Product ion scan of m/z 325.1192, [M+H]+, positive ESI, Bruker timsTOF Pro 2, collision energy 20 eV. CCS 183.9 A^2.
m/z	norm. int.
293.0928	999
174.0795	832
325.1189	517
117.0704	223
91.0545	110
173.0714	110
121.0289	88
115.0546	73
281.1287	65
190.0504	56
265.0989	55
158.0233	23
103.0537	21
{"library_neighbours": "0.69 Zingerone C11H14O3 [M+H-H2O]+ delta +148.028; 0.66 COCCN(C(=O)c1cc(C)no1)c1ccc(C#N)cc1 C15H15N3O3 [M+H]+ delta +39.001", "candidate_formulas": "C18H16N2O4 (+2.8 ppm), C13H16F4N2O3 (+6.8 ppm), C13H22F2N2OS2 (-6.9 ppm); 61 CHNOPSFCl formulas within 10 ppm", "formula": "C18H16N2O4", "groups": "ester; methoxy; benzene ring", "smiles": "COC(=O)c1ccc(OCc2nnc(Cc3ccccc3)o2)cc1"}
